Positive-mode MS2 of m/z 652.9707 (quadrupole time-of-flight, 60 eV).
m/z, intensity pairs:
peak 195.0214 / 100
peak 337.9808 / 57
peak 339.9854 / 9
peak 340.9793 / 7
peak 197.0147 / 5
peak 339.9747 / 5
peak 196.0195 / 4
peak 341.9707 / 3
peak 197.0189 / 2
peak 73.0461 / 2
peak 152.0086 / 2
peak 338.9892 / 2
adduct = [2M+Na]+
formula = C11H10ClN3O2S2
smiles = Clc1ccc(-c2nnc(SC3CCN(C)C3=O)o2)s1
